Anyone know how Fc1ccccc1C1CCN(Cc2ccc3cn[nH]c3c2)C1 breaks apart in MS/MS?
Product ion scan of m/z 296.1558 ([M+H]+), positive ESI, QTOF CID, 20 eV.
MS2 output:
++ (5 to 30%): 164.0880. +++ (over 30%): 131.0613 / 166.1036 / 296.1567.
